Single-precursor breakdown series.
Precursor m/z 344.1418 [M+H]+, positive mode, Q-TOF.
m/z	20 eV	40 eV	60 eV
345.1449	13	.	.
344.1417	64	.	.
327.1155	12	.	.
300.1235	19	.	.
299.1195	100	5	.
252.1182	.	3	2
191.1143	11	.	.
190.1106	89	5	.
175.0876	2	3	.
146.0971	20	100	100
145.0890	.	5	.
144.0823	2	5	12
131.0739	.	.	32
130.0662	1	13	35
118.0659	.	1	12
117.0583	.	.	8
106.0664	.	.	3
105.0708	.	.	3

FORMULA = C18H18FN3O3
SMILES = CC1CC(C(N)=O)c2ccccc2N1Cc1c(F)cccc1[N+](=O)[O-]
